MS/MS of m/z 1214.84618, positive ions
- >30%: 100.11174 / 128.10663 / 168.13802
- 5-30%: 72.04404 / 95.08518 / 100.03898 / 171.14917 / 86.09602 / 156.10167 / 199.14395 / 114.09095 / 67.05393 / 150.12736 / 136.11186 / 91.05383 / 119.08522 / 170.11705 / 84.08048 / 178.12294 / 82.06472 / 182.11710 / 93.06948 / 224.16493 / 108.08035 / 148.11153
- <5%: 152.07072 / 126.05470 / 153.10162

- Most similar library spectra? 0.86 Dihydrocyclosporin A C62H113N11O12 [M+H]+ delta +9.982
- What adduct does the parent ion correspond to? [M+H]+
- Which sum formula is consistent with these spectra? C63H111N11O12
- Which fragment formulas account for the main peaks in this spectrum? 95.08518 C7H11+; 93.06948 C7H9+; 86.09602 C5H12N+; 67.05393 C5H7+
- What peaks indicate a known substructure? 86.09602 = leucine/isoleucine immonium
- Calc. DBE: 14
- Best-matching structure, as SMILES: C=CC=CCC(C)C(O)C1C(=O)NC(CC)C(=O)N(C)CC(=O)N(C)C(CC(C)C)C(=O)NC(C(C)C)C(=O)N(C)C(CC(C)C)C(=O)NC(C)C(=O)NC(C)C(=O)N(C)C(CC(C)C)C(=O)N(C)C(CC(C)C)C(=O)N(C)C(C(C)C)C(=O)N1C
- Name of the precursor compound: Voclosporin
- MS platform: Orbitrap ID-X
- CE: NCE 60
